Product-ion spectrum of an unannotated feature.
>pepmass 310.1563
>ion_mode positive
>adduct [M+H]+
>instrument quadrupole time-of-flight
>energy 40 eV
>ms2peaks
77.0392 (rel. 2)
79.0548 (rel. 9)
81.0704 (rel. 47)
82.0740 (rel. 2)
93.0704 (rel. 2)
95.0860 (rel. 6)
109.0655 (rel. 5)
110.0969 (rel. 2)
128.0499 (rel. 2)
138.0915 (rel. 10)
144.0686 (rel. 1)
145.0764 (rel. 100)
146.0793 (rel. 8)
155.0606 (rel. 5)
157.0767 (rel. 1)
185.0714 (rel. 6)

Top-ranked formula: C18H19N3O2. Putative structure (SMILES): O=C(CNC(=O)C1CC=CCC1)Nc1cccc2cccnc12.
